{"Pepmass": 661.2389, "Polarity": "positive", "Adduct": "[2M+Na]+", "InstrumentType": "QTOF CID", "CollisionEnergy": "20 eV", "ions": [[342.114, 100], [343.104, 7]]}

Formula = C17H21NO3S
Fragments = 342.114 C17H21NNaO3S+
Rdbe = 8
